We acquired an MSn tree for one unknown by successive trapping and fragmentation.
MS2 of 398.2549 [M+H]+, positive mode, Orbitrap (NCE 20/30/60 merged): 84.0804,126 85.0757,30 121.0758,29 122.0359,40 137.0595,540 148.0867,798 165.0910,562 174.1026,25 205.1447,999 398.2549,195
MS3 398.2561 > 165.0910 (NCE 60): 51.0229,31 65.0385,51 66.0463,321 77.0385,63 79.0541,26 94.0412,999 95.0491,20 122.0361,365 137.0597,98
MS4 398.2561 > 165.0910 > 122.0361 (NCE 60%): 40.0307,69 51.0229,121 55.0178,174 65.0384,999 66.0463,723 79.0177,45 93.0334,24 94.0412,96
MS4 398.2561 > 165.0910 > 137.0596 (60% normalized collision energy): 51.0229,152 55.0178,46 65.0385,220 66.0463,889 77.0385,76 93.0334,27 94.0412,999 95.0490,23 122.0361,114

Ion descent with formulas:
C22H32N5O2+ -(C12H19N5)-> C10H13O2+ -(C3H7)-> C7H6O2+
C22H32N5O2+ -(C12H19N5)-> C10H13O2+ -(C2H4)-> C8H9O2+
- From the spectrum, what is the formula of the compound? C22H31N5O2
- Resolved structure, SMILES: CCOc1ccc(CN2CCc3nc(N4CCN(C)CC4)ncc3C2)cc1OC
- Compound: 1-{6-[(4-ETHOXY-3-METHOXYPHENYL)METHYL]-5H,6H,7H,8H-PYRIDO[4,3-D]PYRIMIDIN-2-YL}-4-METHYLPIPERAZINE
